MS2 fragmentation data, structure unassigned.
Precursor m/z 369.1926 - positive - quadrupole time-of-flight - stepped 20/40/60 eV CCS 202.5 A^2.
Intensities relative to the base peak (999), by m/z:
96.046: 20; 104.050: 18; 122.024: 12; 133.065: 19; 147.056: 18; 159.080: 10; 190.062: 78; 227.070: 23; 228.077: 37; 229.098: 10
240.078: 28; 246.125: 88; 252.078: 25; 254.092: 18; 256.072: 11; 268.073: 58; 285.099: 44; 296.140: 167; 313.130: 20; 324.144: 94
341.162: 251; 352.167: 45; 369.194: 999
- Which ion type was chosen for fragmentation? [M+H]+
- Losses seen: C2H4 (ethylene) to 341.162
- Which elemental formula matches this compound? C20H24N4O3
- Annotated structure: NC(=O)c1ccc(NC(=O)c2coc(C3CCC3)n2)cc1N1CCCCC1
